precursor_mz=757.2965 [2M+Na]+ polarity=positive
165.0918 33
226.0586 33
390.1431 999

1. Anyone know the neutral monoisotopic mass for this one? 367.1532
2. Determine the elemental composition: C20H21N3O4
3. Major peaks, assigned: 390.1431 C20H21N3NaO4+, 226.0586 C10H9N3NaO2+, 165.0918 C10H13O2+
4. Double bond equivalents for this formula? 12
5. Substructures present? amide, methoxy, benzene ring
6. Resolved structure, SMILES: COc1ccc(C(C)NC(=O)c2ccc(-c3noc(C)n3)cc2)c(OC)c1
7. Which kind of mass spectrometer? Bruker timsTOF Pro 2
8. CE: 40 eV
9. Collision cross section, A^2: 281.6
